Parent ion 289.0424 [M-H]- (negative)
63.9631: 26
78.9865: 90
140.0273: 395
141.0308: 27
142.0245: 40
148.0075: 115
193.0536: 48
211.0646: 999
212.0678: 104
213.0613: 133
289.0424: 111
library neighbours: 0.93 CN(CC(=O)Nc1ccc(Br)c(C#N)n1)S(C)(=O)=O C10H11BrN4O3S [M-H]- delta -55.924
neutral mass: 290.0492
candidate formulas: C18H11O2P (0.0 ppm), C11H15ClN2O3S (+1.7 ppm), C12H16ClO4P (+7.6 ppm); 60 CHNOPSFCl formulas within 10 ppm
formula: C11H15ClN2O3S
fragments: 211.0646 C10H12ClN2O-, 193.0536 C10H10ClN2-, 148.0075 C4H6NO3S-, 140.0273 C7H7ClN-, 78.9865 CH3O2S-
smiles: Cc1cc(Cl)ccc1NC(=O)CN(C)S(C)(=O)=O
instrument: Bruker timsTOF Pro 2
collision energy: stepped 20/40/60 eV
ccs: 163.6
